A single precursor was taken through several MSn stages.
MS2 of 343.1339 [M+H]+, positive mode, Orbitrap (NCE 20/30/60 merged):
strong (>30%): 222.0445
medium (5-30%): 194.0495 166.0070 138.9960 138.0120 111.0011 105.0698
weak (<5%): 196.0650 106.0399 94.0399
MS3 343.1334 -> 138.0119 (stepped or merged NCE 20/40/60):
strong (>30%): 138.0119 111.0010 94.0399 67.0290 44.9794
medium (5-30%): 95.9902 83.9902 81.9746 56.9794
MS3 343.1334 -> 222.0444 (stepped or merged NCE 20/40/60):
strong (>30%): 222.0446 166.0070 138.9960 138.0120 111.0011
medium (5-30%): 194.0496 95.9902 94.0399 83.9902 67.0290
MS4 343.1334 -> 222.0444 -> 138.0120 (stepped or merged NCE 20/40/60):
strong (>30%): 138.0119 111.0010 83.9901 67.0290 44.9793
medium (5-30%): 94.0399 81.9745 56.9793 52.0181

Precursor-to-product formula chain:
C16H19N6OS+ -(C8H11N)-> C8H8N5OS+
{"formula": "C16H18N6OS", "smiles": "CCn1nnc2c(SCC(=O)NCCc3ccccc3)ncnc21"}
